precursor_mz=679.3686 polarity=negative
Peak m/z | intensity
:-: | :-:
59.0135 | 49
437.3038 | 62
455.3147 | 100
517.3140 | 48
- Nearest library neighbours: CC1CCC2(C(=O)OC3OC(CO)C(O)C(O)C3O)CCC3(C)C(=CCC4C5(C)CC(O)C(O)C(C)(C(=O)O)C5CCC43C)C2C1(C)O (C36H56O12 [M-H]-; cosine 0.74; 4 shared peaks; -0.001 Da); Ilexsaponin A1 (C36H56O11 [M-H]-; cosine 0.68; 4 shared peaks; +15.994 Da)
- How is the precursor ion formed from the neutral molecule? [M-H]-
- Candidate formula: C36H56O12
- Compound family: Prenol lipids / Triterpenoids
- 2D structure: CC1(C)CCC2(C(=O)OC3OC(CO)C(O)C(O)C3O)CCC3(C)C(=CCC4C5(C)CC(O)C(O)C(C)(C(=O)O)C5CCC43C)C2C1O
- Proper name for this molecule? Bartogenic acid 28-O-b-D-glucopyranosyl
- MS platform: Orbitrap ID-X
- CE: 45% (normalized)
